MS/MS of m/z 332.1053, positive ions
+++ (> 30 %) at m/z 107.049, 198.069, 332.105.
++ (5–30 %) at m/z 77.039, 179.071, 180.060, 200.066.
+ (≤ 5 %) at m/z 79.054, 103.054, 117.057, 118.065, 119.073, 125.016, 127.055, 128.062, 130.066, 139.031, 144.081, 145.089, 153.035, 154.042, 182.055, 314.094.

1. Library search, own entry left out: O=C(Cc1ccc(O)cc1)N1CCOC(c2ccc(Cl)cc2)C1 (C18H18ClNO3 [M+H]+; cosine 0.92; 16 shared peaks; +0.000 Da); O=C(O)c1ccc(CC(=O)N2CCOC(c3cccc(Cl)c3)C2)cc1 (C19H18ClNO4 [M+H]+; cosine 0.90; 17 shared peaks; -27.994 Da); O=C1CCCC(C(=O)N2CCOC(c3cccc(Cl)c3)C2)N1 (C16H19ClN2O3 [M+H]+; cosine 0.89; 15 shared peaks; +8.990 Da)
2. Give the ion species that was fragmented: [M+H]+
3. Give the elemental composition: C18H18ClNO3
4. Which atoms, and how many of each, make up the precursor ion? C18H19ClNO3+
5. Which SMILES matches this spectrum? O=C(Cc1ccc(O)cc1)N1CCOC(c2cccc(Cl)c2)C1
6. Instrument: Bruker timsTOF Pro 2
7. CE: stepped 20/40/60 eV
8. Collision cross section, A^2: 182.1
